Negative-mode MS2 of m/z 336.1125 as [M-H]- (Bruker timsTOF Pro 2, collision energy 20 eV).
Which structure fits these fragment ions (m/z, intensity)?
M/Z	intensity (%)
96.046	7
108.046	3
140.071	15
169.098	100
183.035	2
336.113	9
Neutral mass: 337.1193
Molecular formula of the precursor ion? C16H19ClN3O3-
Assigned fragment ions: 169.098 C8H13N2O2-; 140.071 C7H10NO2-; 96.046 C5H6NO-
What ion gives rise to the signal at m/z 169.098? C8H13N2O2-
The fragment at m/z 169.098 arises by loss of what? C8H6ClNO
Best-fit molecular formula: C16H20ClN3O3
Ring/double-bond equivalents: 8
Annotated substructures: lactam, urea, benzene ring, piperidine, aryl chloride
Connectivity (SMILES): CC1OC2(CCN(C(=O)NCc3ccccc3Cl)CC2)NC1=O
Name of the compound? N-[(2-chlorophenyl)methyl]-2-methyl-3-oxo-1-oxa-4,8-diazaspiro[4.5]decane-8-carboxamide
